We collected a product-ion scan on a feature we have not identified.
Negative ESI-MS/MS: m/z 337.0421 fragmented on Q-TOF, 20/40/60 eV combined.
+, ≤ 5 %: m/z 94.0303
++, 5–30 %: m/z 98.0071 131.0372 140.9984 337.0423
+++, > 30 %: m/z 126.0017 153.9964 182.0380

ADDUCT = [M-H]-
NEUTRAL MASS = 338.0492
PRECURSOR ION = C15H14ClN2O3S-
FRAGMENTS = 182.0380 C9H9ClNO-, 153.9964 C6H4NO2S-, 126.0017 C5H4NOS-, 98.0071 C4H4NS-
FORMULA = C15H15ClN2O3S
RDBE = 9
GROUPS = amide, benzene ring, thiazole, aryl chloride
SMILES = Cc1csc(=O)n1CC(=O)N1CC(C)Oc2c(Cl)cccc21
